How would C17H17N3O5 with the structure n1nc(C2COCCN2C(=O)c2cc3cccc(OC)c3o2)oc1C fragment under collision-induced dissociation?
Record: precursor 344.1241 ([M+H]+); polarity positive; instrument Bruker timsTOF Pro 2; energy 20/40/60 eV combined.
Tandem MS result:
       m/e  INTENSITY        Ion
--------------------------------
   344.125      0.056 C17H18N3O5+
   260.092      0.328 C14H14NO4+
   259.071      0.026
   175.040      1.000   C10H7O3+
   147.045      0.020    C9H7O2+
   119.050      0.161     C8H7O+
   117.034      0.100     C8H5O+
    91.055      0.033      C7H7+
    89.039      0.106      C7H5+
Ion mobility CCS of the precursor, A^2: 178.7
